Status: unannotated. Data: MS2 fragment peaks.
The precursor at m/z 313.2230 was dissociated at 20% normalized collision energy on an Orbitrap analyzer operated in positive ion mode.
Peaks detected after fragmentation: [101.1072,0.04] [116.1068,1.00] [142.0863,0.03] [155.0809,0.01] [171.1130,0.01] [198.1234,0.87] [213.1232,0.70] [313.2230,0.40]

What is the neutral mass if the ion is [M+H]+? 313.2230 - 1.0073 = 312.2157 Da.
Entry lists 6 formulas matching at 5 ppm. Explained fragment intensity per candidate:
C15H28N4O3 -1.3 ppm, 100%
C10H29ClN8O +1.4 ppm, 99%
C9H29N8O2P +2.0 ppm, 39%
C12H29FN4O4 -5.0 ppm, 39%
Flag: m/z 142.0863 has no C10H29ClN8O-derived formula; C15H28N4O3 gives C7H12NO2+.
Assigned: C15H28N4O3; ppm error -1.3; rings + double bonds 4.
Given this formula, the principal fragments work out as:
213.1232 C10H17N2O3+, loss of C5H12N2
198.1234 C9H16N3O2+, loss of C6H13NO
116.1068 C6H14NO+, loss of C9H15N3O2
101.1072 C5H13N2+, loss of C10H16N2O3
Everything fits CN1CCN(C(=O)CCNC(=O)N2CCCC(CO)C2)CC1, a C15H28N4O3 molecule.
